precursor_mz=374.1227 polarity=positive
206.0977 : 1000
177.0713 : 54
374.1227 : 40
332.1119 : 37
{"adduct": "[M+H]+", "candidate_formulas": "C20H20FNO3S (+1.7 ppm), C12H24FN3O5S2 (+3.4 ppm), C13H24ClNO9 (+3.9 ppm), C18H17F2N5S (-5.0 ppm); 55 CHNOPSFCl formulas within 5 ppm", "formula": "C20H20FNO3S", "fragments": "332.1119 C18H19FNO2S+; 206.0977 C12H13FNO+; 177.0713 C11H10FO+", "neutral_losses": "C2H2O (ketene) to 332.1119", "smiles": "CC(=O)Oc1cc2c(s1)CCN(C(C(=O)C1CC1)c1ccccc1F)C2", "name": "Prasugrel", "instrument": "Orbitrap ID-X", "collision_energy": "20% (normalized)"}
